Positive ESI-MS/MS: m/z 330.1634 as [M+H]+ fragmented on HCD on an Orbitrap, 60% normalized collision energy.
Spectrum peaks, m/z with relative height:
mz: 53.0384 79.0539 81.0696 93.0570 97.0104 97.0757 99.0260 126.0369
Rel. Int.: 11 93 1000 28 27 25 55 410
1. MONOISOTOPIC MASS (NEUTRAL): 329.1562
2. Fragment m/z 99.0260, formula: C5H7S+
3. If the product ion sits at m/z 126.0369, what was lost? C12H16N2O
4. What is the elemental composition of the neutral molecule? C18H23N3OS
5. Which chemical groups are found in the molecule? amide; thiophene; pyrazole
6. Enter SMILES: Cc1cc(C)n(C(CNC(=O)C2CC=CCC2)c2cccs2)n1
